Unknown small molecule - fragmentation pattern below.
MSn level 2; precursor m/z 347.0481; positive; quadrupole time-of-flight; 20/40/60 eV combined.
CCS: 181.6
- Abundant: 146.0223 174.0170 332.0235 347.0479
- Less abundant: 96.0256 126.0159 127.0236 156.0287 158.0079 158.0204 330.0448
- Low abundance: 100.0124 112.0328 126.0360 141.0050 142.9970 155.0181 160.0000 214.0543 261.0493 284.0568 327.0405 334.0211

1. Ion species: [M+H]+
2. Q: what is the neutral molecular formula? C14H10F4N2O2S
3. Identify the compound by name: N-(3-fluoro-4-methanesulfinylphenyl)-6-(trifluoromethyl)pyridine-3-carboxamide
4. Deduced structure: CS(=O)c1ccc(NC(=O)c2ccc(C(F)(F)F)nc2)cc1F
